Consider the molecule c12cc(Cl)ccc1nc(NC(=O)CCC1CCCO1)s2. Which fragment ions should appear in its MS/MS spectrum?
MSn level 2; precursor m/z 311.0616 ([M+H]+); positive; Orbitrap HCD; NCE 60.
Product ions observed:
mz,intensity
53.038,4
55.018,5
55.054,5
57.033,24
67.054,4
71.049,9
79.054,23
81.033,14
81.070,59
83.049,6
85.028,100
85.065,5
109.065,7
127.075,15
150.025,21
184.993,64
